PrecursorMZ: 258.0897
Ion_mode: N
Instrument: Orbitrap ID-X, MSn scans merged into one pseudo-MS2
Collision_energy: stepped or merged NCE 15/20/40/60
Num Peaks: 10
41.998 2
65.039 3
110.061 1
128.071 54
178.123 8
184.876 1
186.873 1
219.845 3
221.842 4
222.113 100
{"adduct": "[M+Cl]-", "formula": "C12H17NO3", "smiles": "O=C(NC1(C(=O)O)CCCC1)C1CC=CC1"}
